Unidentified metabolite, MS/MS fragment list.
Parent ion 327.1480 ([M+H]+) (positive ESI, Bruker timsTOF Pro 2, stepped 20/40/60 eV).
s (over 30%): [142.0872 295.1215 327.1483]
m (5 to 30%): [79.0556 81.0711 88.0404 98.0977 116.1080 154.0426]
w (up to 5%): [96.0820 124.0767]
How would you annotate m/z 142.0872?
C7H12NO2+
What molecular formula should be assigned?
C16H23ClN2O3
Resolved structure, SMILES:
COC(CNC(=O)N1CCCC(CO)C1)c1cccc(Cl)c1
